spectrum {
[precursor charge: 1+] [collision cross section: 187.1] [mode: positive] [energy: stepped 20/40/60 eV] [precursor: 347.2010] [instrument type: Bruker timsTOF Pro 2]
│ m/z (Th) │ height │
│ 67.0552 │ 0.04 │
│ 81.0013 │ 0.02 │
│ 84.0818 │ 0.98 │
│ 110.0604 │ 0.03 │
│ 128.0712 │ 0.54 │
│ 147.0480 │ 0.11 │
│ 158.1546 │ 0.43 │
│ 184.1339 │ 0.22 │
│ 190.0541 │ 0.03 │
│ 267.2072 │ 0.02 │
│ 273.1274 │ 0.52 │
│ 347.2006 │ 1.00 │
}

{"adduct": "[M+H]+", "neutral_mass": "346.1926", "precursor_ion": "C16H31N2O4S+", "fragments": "273.1274 C12H21N2O3S+; 184.1339 C10H18NO2+; 158.1546 C9H20NO+; 147.0480 C6H11O2S+; 128.0712 C6H10NO2+; 84.0818 C5H10N+; 67.0552 C5H7+", "diagnostic_ions": "84.0818 = tetrahydropyridinium (piperidine type)", "formula": "C16H30N2O4S", "rdbe": "3", "groups": "urea; piperidine", "smiles": "CC(C)COC1CCN(C(=O)NCC2(CS(C)(=O)=O)CC2)CC1"}
